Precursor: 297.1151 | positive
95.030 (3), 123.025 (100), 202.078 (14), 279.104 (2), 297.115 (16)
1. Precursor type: [M+H]+
2. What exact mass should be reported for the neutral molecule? 296.1073
3. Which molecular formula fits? C16H13FN4O
4. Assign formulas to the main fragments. 202.078 C11H9FN3+; 123.025 C7H4FO+
5. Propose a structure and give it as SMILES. Cc1cc(NC(=O)c2ccc(F)cc2)n(-c2ccccn2)n1
6. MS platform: Bruker timsTOF Pro 2
7. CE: 20 eV
8. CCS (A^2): 168.2
